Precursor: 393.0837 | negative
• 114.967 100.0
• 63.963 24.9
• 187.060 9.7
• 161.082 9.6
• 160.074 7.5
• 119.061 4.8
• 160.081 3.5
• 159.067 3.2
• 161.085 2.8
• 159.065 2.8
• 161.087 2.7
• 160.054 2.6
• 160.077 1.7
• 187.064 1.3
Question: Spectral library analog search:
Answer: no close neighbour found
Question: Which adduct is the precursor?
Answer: [M-H]-
Question: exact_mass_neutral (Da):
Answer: 394.0911
Question: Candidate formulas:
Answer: C17H16F2N4O3S (-0.4 ppm), C11H24ClFN4O4S2 (-0.4 ppm), C12H20ClN6O5P (-2.9 ppm), C20H10N8O2 (-4.3 ppm); 200 CHNOPSFCl formulas within 10 ppm
Question: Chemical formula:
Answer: C17H16F2N4O3S
Question: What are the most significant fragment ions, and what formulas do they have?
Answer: 159.067 C8H7N4-, 114.967 CHF2O2S-, 63.963 O2S-
Question: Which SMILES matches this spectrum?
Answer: Cc1[nH]c2ncnc(NC(=O)c3ccc(CS(=O)(=O)C(F)F)cc3)c2c1C
Question: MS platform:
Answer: Bruker timsTOF Pro 2
Question: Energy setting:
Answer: 60 eV
Question: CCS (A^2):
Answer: 193.6
